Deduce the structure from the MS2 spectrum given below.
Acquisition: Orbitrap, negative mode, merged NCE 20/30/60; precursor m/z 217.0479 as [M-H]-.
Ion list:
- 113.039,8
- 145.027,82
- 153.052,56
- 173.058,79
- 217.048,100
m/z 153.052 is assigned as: C9H7F2-. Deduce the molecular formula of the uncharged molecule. C10H9F3O2. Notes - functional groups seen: carboxylic acid, benzene ring, trifluoromethyl. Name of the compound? 2-[4-(trifluoromethyl)phenyl]propanoic acid. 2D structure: CC(C(=O)O)c1ccc(C(F)(F)F)cc1.
